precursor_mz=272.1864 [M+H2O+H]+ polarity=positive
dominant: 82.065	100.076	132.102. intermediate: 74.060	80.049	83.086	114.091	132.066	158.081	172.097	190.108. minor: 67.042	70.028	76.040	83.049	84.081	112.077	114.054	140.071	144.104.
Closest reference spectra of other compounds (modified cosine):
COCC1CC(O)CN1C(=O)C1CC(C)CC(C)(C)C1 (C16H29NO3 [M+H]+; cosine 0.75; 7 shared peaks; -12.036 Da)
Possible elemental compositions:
C7H23N7OS (+0.3 ppm), C14H23NO3 (+3.0 ppm), C9H24ClN5O (+6.4 ppm), C12H20FN5 (-6.8 ppm), C7H20FN7O2 (+9.1 ppm); 8 CHNOPSFCl formulas within 10 ppm
Predicted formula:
C14H23NO3
Groups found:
ester; amide
Suggested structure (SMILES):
CC(C)(C)OC(=O)C1(NC(=O)C2CC2)CCCC1
Name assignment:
tert-butyl 1-cyclopropaneamidocyclopentane-1-carboxylate
Instrument:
Bruker timsTOF Pro 2
CE:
40 eV
CCS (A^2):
166.9
